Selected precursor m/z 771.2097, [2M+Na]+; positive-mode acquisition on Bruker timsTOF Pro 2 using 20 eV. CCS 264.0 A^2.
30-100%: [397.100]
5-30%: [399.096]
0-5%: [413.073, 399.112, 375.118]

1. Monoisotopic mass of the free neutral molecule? 374.1100
2. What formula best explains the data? C19H19FN2O3S
